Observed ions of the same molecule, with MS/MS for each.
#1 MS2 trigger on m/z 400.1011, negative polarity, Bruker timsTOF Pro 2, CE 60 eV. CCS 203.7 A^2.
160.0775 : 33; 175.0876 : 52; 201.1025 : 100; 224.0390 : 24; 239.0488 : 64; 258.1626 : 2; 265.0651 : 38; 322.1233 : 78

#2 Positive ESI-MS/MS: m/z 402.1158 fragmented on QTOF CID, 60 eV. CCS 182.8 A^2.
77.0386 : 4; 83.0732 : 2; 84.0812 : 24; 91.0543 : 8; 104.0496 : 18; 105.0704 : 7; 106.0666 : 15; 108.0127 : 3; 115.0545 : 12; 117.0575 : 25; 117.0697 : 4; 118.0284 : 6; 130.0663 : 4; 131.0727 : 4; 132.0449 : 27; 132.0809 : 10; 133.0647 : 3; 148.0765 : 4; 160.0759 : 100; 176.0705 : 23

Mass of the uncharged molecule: 401.1084 from 400.1011 as [M-H]-; 401.1085 from 402.1158 as [M+H]+.
Question: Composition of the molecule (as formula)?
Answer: C16H23N3O5S2
Question: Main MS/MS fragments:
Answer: from the [M-H]- precursor, 322.1233 C15H20N3O3S-, 265.0651 C12H13N2O3S-, 239.0488 C10H11N2O3S-, 224.0390 C10H10NO3S-, 160.0775 C10H10NO-
Question: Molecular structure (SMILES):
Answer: CS(=O)(=O)N1CCC(NS(=O)(=O)c2ccc(N3CCCC3=O)cc2)CC1
